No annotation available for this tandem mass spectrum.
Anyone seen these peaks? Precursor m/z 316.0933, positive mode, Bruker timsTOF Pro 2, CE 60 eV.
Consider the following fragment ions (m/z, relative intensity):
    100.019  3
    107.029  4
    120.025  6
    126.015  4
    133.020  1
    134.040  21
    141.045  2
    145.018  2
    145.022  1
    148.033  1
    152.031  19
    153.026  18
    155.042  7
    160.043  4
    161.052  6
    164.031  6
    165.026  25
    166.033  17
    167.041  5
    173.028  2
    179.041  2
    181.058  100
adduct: [M+H]+
formula: C13H15F2N3O2S
smiles: CC1CN(c2c(F)cc(C#N)cc2F)CCN1S(C)(=O)=O
name: 3,5-difluoro-4-[(3S)-4-methanesulfonyl-3-methylpiperazin-1-yl]benzonitrile
